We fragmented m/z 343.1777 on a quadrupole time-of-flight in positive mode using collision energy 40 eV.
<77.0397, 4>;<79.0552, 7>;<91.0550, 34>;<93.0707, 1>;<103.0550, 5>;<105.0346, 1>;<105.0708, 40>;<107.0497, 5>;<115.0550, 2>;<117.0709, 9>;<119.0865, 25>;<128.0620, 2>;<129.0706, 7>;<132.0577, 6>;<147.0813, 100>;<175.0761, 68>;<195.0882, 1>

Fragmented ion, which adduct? [M+H]+. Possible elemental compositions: C15H23FN4O4 (+0.3 ppm), C17H27ClN2O3 (-1.7 ppm), C18H22N4O3 (+3.6 ppm), C11H19FN10O2 (+8.1 ppm); 46 CHNOPSFCl formulas within 10 ppm. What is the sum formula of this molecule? C18H22N4O3. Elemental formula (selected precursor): C18H23N4O3+. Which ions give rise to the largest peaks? 175.0761 C11H11O2+; 147.0813 C10H11O+; 105.0708 C8H9+. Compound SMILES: c1(C(=O)N2CCOC(c3nncn3C)C2)cc(C2CC2)oc1C1CC1.
